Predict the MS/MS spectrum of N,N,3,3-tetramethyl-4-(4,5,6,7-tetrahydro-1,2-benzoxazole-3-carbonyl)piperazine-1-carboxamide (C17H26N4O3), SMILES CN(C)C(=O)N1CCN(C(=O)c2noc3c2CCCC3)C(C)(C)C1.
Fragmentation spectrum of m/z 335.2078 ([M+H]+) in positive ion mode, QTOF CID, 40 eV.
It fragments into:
INTENSE: 139.087 [C7H11N2O+],150.056 [C8H8NO2+],193.098 [C10H13N2O2+],246.160 [C14H20N3O+]
MODERATE: 72.046 [C3H6NO+],96.082 [C6H10N+],98.097 [C6H12N+],149.072 [C8H9N2O+]
